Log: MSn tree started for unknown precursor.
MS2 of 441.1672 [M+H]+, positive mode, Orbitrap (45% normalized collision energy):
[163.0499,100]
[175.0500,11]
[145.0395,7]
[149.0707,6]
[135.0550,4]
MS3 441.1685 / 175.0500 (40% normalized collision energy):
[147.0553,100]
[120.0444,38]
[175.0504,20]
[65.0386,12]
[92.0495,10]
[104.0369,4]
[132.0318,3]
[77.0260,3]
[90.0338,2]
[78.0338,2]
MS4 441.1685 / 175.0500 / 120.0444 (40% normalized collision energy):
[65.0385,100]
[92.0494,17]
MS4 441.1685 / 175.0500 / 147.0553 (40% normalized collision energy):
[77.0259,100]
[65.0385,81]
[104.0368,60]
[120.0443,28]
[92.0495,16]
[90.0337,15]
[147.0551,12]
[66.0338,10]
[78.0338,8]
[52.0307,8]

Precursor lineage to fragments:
C24H21N6O3+, minus C15H14N4O gives C9H7N2O2+, minus C2HNO gives C7H6NO+
C24H21N6O3+, minus C15H14N4O gives C9H7N2O2+, minus CO gives C8H7N2O+
1. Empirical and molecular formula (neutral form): C24H20N6O3
2. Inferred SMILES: COc1ccn2c(C(=O)Nc3ccc(NC(=O)c4cc5ccccn5n4)cc3C)cnc2c1
